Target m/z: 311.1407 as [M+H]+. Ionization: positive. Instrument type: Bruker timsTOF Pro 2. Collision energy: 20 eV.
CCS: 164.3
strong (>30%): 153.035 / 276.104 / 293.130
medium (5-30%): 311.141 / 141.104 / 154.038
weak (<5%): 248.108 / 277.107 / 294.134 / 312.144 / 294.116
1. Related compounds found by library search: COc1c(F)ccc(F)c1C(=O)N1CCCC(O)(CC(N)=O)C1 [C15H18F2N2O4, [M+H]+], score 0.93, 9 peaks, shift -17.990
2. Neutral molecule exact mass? 310.1329
3. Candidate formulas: C15H19FN2O4 (+1.7 ppm), C9H23N6O2PS (-2.1 ppm), C12H24Cl2N4O (+2.3 ppm), C15H20ClFN4 (-8.5 ppm); 39 CHNOPSFCl formulas within 10 ppm
4. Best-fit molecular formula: C15H19FN2O4
5. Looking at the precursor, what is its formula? C15H20FN2O4+
6. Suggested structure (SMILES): COc1cccc(F)c1C(=O)N1CCCC(O)(CC(N)=O)C1
